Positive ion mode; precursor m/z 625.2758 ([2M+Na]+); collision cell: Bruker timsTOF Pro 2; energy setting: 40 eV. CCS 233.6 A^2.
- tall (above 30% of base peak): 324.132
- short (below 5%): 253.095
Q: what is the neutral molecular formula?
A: C16H19N3O3
Q: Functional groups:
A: ester; amide; benzene ring; pyrazole
Q: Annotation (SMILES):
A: Cc1cc(C)cc(-n2nc(C(=O)OC(C)C(N)=O)cc2C)c1
Q: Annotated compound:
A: 1-carbamoylethyl 1-(3,5-dimethylphenyl)-5-methyl-1H-pyrazole-3-carboxylate
